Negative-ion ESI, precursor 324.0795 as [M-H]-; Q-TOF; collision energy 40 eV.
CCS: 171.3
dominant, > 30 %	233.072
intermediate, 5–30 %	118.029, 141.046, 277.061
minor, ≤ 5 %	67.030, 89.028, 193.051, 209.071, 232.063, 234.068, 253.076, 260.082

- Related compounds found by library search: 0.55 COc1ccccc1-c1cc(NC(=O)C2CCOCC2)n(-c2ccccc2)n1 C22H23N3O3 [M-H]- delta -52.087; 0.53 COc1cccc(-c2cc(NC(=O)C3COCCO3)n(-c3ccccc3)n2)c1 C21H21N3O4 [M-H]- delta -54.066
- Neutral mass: 325.0863
- Formulas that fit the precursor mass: C17H12FN3O3 (+1.6 ppm), C9H16FN5O5S (+3.6 ppm), C9H17ClFN7OS (-6.2 ppm); 66 CHNOPSFCl formulas within 10 ppm
- Elemental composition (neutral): C17H12FN3O3
- Formula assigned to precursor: C17H11FN3O3-
- Moieties: carboxylic acid; amide; benzene ring; pyrazole; aryl fluoride
- Translate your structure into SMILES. O=C(O)c1ccc(F)c(NC(=O)c2cccc(-n3cccn3)c2)c1
